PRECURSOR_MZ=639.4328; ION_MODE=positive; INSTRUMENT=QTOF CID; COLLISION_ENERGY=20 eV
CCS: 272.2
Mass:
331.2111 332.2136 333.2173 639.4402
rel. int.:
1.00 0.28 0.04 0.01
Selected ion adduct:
[2M+Na]+
Formula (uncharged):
C16H28N4O2
Double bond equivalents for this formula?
5
